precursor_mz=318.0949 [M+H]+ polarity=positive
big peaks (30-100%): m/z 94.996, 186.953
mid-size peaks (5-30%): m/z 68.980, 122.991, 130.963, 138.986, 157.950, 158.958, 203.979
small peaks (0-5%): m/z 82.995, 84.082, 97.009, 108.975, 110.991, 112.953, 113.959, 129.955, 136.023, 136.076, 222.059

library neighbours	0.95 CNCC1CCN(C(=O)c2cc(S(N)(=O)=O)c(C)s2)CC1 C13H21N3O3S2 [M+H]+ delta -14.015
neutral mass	317.0868
formula	C12H19N3O3S2
precursor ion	C12H20N3O3S2+
fragments	203.979 C6H6NO3S2+; 186.953 C6H3O3S2+; 94.996 C5H3S+
groups	amide; secondary amine; sulfonamide; pyrrolidine; thiophene
smiles	CNCC1CCCN1C(=O)c1cc(S(N)(=O)=O)c(C)s1
instrument	Bruker timsTOF Pro 2
collision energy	60 eV
ccs	178.3
